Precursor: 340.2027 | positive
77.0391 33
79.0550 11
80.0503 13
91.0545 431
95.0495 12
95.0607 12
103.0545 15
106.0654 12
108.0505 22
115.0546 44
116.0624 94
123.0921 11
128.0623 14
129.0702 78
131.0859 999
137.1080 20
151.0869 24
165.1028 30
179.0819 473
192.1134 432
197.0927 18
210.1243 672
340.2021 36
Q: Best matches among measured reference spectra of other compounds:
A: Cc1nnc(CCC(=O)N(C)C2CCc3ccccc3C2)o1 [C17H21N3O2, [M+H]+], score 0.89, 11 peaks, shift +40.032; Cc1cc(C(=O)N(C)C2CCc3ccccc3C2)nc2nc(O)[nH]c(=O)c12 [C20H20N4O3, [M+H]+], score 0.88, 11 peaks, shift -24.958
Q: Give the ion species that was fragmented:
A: [M+H]+
Q: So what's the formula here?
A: C20H25N3O2
Q: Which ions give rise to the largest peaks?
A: 210.1243 C10H16N3O2+; 192.1134 C10H14N3O+; 179.0819 C9H11N2O2+; 131.0859 C10H11+; 129.0702 C10H9+; 116.0624 C9H8+; 115.0546 C9H7+; 91.0545 C7H7+
Q: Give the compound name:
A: 5,6-diethyl-N-methyl-3-oxo-N-(1,2,3,4-tetrahydronaphthalen-2-yl)-2,3-dihydropyridazine-4-carboxamide
Q: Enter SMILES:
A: CCc1n[nH]c(=O)c(C(=O)N(C)C2CCc3ccccc3C2)c1CC
Q: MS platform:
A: Bruker timsTOF Pro 2
Q: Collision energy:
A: stepped 20/40/60 eV
Q: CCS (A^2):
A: 180.2
